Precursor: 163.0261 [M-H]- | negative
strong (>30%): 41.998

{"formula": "C6H4N4O2", "fragments": "41.998 CNO-", "instrument": "Orbitrap ID-X", "collision_energy": "NCE 60"}
